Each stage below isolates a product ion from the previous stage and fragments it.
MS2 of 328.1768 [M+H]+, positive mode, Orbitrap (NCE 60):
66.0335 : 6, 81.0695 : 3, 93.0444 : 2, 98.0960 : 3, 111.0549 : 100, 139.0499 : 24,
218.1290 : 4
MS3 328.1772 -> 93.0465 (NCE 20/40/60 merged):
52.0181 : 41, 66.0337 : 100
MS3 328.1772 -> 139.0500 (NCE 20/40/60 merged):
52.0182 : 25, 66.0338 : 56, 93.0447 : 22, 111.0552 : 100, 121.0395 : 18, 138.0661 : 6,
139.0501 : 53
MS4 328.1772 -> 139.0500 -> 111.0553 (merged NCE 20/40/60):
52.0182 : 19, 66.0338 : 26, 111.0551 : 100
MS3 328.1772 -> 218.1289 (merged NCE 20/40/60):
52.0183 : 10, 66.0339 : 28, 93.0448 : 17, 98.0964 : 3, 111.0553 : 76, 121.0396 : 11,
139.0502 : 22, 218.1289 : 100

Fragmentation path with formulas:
C17H22N5O2+ -(C5H6N2O)-> C12H16N3O+
Q: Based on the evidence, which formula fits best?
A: C17H21N5O2
Q: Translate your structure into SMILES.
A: Cc1cnc(C(=O)N2CCC(COc3ccc(C)nn3)CC2)cn1
